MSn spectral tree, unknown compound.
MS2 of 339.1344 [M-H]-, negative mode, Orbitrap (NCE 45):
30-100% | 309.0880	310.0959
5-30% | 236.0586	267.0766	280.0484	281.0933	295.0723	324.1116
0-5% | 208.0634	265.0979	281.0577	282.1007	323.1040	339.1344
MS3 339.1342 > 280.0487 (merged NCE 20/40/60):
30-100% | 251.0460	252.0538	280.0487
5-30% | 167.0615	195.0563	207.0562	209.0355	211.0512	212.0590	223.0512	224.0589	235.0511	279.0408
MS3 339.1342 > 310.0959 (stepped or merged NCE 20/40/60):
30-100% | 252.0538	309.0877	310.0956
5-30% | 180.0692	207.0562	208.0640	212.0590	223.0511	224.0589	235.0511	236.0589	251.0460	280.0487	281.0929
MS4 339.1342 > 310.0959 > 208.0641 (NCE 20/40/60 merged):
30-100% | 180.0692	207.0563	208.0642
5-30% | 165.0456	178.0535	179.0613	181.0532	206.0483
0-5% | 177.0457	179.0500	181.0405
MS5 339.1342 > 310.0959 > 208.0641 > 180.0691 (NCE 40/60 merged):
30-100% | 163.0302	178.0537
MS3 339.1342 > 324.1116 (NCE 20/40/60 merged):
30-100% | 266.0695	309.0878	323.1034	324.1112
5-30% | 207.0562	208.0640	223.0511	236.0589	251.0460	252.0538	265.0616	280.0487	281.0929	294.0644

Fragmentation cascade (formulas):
C19H19N2O4- -(C2H5)-> C17H14N2O4-
C19H19N2O4- -(CH3)-> C18H16N2O4-
What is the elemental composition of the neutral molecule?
C19H20N2O4
Write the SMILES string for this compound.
CCOc1ccc(-c2[nH]ncc2-c2ccc(OC)c(OC)c2)c(O)c1
